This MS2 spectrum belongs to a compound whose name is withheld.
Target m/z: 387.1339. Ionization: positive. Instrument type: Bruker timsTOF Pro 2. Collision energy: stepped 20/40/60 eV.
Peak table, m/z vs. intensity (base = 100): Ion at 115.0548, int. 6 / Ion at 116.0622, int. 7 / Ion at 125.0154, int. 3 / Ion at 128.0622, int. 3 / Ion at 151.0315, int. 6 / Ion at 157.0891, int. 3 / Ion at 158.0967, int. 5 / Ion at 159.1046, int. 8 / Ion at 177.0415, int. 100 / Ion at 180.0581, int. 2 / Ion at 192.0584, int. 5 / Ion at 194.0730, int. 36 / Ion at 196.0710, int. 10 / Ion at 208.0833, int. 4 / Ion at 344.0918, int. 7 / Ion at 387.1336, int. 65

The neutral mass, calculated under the [M+H]+ assumption, is 387.1339 - 1.0073 = 386.1266 Da.
137 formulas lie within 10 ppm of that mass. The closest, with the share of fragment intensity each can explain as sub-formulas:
C14H20FN6O4P -0.4 ppm, 97%
C15H20ClFN6O3 -0.8 ppm, 100%
C13H16F2N8O4 +0.9 ppm, 98%
C18H19ClN6O2 +2.1 ppm, 100%
C17H19N6O3P +2.6 ppm, 95%
Equal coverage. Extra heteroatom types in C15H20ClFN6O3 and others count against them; C18H19ClN6O2 stands (+2.1 ppm, RDBE 12).
Taking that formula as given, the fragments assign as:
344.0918 C16H15ClN5O2+, loss of C2H5N
194.0730 C11H13ClN+, loss of C7H7N5O2
177.0415 C7H5N4O2+, loss of C11H15ClN2
159.1046 C11H13N+, loss of C7H7ClN5O2
116.0622 C9H8+, loss of C9H12ClN6O2
Here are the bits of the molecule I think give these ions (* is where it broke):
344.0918 *CC(NC(=O)c1nn(C)c2c(=O)[nH]cnc12)C(*)c1ccc(Cl)cc1
194.0730 *C1CCN(C)C1c1ccc(Cl)cc1
177.0415 *C(=O)c1nn(C)c2c(=O)[nH]cnc12
159.1046 *c1ccc(C2C(*)CCN2C)cc1
Solution: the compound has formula C18H19ClN6O2 and SMILES CN1CCC(NC(=O)c2nn(C)c3c(=O)[nH]cnc23)C1c1ccc(Cl)cc1.
